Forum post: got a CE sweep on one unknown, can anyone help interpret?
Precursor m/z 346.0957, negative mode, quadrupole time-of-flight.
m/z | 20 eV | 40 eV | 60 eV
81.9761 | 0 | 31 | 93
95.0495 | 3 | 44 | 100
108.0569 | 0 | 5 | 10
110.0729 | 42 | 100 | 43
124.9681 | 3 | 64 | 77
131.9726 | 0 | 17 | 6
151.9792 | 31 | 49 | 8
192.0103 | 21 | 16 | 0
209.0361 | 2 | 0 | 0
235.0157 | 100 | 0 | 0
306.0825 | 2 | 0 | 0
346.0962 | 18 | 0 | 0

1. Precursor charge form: [M-H]-
2. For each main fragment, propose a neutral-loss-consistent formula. 235.0157 C8H6F3N2OS-, 192.0103 C7H5F3NS-, 151.9792 C4HF3NS-, 131.9726 C4F2NS-, 110.0729 C5H8N3-, 108.0569 C5H6N3-, 81.9761 C3NS-
3. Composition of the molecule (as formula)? C13H16F3N5OS
4. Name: 3-(1,3-dimethyl-1H-pyrazol-5-yl)-1-{1-[4-(trifluoromethyl)-1,3-thiazol-2-yl]propyl}urea
5. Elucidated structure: C(F)(F)(F)c1csc(C(CC)NC(=O)Nc2cc(C)nn2C)n1
